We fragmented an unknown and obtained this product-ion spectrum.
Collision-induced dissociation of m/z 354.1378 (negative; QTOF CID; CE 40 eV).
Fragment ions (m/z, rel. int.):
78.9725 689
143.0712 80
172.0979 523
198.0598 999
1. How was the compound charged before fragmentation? [M-H]-
2. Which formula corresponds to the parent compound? C17H25NO5S
3. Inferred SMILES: CCc1ccc(CS(=O)(=O)NCC(C(=O)O)C2CCOCC2)cc1
